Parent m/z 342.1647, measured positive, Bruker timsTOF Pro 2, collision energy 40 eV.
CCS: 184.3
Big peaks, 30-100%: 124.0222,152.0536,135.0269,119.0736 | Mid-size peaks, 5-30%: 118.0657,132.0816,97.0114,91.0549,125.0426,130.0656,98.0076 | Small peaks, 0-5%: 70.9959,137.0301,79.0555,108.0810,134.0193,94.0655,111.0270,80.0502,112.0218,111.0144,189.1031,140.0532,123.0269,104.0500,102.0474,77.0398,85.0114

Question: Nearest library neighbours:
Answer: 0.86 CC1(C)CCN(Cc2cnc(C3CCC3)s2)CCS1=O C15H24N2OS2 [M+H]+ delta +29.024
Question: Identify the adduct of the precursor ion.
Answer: [M+H]+
Question: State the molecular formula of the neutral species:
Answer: C19H23N3OS
Question: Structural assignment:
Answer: CNC(=O)C1Cc2ccccc2CN1Cc1cnc(C2CCC2)s1
